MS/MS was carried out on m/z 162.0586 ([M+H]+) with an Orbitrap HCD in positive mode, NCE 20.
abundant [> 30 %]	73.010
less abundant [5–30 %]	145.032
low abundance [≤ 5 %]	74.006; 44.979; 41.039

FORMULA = C6H11NO2S
CLASS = Amino acids, peptides, and analogues
GROUPS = carboxylic acid, primary amine, thioether
SMILES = C=CCSCC(N)C(=O)O
NAME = S-allyl-L-cysteine
MAIN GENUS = Allium
